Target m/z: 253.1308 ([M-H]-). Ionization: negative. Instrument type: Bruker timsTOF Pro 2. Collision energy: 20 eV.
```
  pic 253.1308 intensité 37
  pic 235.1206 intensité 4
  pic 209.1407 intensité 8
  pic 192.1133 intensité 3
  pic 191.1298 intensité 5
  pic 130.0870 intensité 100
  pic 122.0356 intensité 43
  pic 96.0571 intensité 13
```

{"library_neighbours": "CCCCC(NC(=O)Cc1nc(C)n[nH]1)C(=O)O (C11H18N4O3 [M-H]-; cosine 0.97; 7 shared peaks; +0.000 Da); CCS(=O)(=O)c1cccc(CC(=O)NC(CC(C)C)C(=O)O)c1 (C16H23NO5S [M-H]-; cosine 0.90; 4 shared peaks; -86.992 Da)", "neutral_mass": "254.1379", "formula": "C11H18N4O3", "precursor_ion": "C11H17N4O3-", "fragments": "130.0870 C6H12NO2-; 122.0356 C5H4N3O-; 96.0571 C4H6N3-", "smiles": "Cc1n[nH]c(CC(=O)NC(CC(C)C)C(=O)O)n1", "name": "(2R)-4-methyl-2-[2-(3-methyl-1H-1,2,4-triazol-5-yl)acetamido]pentanoic acid"}
